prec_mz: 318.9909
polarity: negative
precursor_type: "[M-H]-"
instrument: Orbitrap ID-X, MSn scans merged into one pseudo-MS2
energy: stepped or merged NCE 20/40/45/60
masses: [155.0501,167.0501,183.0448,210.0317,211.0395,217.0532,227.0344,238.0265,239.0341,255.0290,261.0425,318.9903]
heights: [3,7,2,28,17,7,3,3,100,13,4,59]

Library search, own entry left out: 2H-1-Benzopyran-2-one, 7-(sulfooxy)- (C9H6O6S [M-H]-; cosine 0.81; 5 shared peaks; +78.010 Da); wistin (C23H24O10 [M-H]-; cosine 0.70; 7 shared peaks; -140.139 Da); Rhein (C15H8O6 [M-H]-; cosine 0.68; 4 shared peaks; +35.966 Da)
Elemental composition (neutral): C14H8O7S
Which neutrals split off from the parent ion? O3S (sulfur trioxide) to 239.0341
Anyone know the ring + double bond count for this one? 11
State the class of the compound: Anthraquinones
Functional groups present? ketone, phenol, sulfonic acid, benzene ring
Q: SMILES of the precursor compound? O=C1c2ccccc2C(=O)c2c1cc(S(=O)(=O)O)c(O)c2O
State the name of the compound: 3-Alizarinsulfonic acid
